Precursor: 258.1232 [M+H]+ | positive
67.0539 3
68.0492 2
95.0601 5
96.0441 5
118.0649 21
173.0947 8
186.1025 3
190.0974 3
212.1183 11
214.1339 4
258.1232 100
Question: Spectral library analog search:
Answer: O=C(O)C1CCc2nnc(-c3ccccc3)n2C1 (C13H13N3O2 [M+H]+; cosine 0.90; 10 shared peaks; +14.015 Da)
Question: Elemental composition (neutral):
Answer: C14H15N3O2
Question: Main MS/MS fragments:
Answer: 214.1339 C13H16N3+; 212.1183 C13H14N3+; 173.0947 C10H11N3+; 67.0539 C5H7+
Question: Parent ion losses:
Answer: CO2 (carbon dioxide) to 214.1339, CH2O2 (formic acid (or H2O + CO)) to 212.1183
Question: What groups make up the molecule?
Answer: carboxylic acid; benzene ring
Question: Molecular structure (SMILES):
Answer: Cc1cccc(-c2nnc3n2CC(C(=O)O)CC3)c1
Question: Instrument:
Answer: Orbitrap ID-X
Question: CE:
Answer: stepped or merged NCE 20/60
